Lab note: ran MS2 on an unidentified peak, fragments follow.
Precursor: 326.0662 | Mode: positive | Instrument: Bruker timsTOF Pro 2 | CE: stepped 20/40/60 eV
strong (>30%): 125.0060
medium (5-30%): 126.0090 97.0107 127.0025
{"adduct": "[M+H]+", "formula": "C15H13F2NO3S", "smiles": "c1(C)ccsc1C(=O)NC(C(=O)OC)c1cc(F)ccc1F"}
